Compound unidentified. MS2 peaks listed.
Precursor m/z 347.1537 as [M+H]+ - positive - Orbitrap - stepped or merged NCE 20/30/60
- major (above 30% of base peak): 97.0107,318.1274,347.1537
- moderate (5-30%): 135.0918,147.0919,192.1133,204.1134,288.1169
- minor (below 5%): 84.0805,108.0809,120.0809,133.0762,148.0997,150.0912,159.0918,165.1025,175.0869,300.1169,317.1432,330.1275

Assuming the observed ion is [M+H]+, M is 347.1537 - 1.0073 = 346.1464 Da.
We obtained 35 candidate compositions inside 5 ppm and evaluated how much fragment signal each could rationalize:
C17H22N4O2S +0.2 ppm, 100%
C10H22N10S2 -1.8 ppm, 73%
C10H19FN10OS +4.7 ppm, 64%
With C17H22N4O2S, the peak at m/z 192.1133 becomes C10H14N3O+; with C10H22N10S2 it stays unassigned.
The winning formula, C17H22N4O2S, shows a +0.2 ppm deviation and RDBE 9.
Top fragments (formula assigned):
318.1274 C16H20N3O2S+, loss of CH3N
288.1169 C15H18N3OS+, loss of C2H5NO
204.1134 C11H14N3O+, loss of C6H9NOS
192.1133 C10H14N3O+, loss of C7H9NOS
97.0107 C5H5S+, loss of C12H18N4O2
The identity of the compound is O=C(CN1CCc2[nH]cnc2C12CCOCC2)NCc1cccs1, formula C17H22N4O2S.
